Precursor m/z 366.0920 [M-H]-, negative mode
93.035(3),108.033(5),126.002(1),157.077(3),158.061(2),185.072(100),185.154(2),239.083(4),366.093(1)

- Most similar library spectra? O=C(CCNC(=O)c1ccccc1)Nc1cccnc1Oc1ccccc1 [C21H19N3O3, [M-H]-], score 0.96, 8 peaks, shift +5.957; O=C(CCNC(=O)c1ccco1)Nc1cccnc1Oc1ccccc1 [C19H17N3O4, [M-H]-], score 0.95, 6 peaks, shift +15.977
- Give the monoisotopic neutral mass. 367.0991
- Elemental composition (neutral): C19H17N3O3S
- Assign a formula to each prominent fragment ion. 239.083 C14H11N2O2-; 185.072 C11H9N2O-; 108.033 C5H4N2O-; 93.035 C6H5O-
- Please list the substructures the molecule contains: amide; benzene ring; pyridine; thiophene
- Output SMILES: O=C(CCNC(=O)c1cccs1)Nc1cccnc1Oc1ccccc1
- Instrument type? Bruker timsTOF Pro 2
- Energy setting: stepped 20/40/60 eV
- Collision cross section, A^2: 184.9
